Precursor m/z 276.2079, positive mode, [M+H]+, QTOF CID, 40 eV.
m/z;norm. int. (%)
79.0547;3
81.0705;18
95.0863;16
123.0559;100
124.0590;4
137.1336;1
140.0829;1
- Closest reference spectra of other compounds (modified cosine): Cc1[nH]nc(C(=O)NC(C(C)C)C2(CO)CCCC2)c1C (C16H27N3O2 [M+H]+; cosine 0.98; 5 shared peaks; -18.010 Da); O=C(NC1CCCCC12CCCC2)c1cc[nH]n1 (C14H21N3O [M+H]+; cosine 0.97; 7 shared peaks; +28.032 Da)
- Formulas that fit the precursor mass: C14H30NO2P (-2.9 ppm), C16H25N3O (+3.1 ppm), C15H30ClNO (-3.5 ppm), C13H29N3OS (-9.1 ppm); 6 CHNOPSFCl formulas within 10 ppm
- Formula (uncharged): C16H25N3O
- Any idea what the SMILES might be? C1CCCC2(CCCC2)C1NC(=O)c1n[nH]c(C)c1C
